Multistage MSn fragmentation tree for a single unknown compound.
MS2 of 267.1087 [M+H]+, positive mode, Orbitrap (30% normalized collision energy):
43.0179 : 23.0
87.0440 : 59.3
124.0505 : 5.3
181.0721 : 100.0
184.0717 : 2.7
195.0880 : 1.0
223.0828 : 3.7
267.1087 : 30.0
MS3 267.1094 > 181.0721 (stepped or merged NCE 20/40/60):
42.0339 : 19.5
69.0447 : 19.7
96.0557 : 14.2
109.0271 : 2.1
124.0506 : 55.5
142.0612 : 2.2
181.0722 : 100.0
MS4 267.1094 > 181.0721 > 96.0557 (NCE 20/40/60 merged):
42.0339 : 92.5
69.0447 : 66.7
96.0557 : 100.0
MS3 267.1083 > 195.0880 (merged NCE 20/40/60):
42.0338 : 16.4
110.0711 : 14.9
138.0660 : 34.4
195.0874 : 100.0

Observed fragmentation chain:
C11H15N4O4+ -(C4H6O2)-> C7H9N4O2+
C11H15N4O4+ -(C3H4O2)-> C8H11N4O2+
Formula: C11H14N4O4
Class: Purines and purine derivatives
Smiles: n1(C)c(=O)n(C)c(=O)c2c1ncn2CC1OCCO1
Name: Doxofylline
